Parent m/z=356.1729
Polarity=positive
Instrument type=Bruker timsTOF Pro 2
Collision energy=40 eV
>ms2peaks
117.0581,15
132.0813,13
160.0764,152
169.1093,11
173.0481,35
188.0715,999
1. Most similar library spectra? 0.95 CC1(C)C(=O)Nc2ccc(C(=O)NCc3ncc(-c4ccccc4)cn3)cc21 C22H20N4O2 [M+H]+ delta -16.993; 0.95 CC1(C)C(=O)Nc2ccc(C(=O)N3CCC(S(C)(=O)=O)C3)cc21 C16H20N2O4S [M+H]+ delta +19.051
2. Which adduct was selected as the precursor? [M+H]+
3. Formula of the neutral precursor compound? C18H21N5O3
4. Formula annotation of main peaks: 188.0715 C11H10NO2+; 160.0764 C10H10NO+
5. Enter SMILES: CC1(C)C(=O)Nc2ccc(C(=O)N3CCCCC3c3nc(=O)[nH][nH]3)cc21
